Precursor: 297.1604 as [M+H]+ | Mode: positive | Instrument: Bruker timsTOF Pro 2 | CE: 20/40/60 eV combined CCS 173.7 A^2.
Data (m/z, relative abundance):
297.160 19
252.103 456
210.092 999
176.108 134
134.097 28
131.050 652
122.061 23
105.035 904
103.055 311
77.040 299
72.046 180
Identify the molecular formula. C18H20N2O2. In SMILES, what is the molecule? CN(C)C(=O)CC(NC(=O)c1ccccc1)c1ccccc1.
